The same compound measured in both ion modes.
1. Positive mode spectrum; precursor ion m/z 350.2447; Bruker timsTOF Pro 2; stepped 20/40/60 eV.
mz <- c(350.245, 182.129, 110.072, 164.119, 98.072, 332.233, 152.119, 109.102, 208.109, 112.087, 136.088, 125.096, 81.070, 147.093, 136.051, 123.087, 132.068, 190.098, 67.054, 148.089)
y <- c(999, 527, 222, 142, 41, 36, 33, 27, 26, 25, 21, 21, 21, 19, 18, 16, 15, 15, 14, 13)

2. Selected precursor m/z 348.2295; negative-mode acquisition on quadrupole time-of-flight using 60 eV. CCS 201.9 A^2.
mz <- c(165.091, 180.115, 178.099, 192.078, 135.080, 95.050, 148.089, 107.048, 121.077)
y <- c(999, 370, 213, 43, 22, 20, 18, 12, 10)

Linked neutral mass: 349.2374 from 350.2447 as [M+H]+, 349.2368 from 348.2295 as [M-H]-
1. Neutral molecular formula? C19H31N3O3
2. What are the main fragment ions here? from the [M-H]- precursor, 192.078 C9H10N3O2-; 180.115 C9H14N3O-; 178.099 C9H12N3O-; 165.091 C10H13O2-
3. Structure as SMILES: CC(C)C1CC(CC(=O)Nc2cc(C3CCCOC3)nn2C)CCO1
